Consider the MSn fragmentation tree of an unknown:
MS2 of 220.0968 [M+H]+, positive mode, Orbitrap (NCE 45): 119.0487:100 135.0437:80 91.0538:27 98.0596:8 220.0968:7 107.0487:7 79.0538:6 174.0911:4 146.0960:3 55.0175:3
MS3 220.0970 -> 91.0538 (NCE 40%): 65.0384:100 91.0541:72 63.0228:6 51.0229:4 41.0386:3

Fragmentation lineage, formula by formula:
C12H14NO3+ -(C5H7NO3)-> C7H7+
1. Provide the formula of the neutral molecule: C12H13NO3
2. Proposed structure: C(c1cccc(C(=O)O)c1)N1CCCC1=O
